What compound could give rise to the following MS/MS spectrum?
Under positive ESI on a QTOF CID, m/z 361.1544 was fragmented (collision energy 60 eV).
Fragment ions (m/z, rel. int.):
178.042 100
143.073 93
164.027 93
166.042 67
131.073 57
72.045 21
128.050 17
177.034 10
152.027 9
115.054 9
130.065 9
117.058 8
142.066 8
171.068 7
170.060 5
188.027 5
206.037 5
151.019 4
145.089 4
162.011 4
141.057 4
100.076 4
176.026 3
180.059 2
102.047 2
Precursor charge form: [M+H]+. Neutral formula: C17H21ClN6O. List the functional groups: amide, aniline nitrogen, benzene ring, aryl chloride. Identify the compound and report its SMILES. CN(C)C(=O)CC1CN(Cc2nnnn2C2CC2)c2ccc(Cl)cc21.
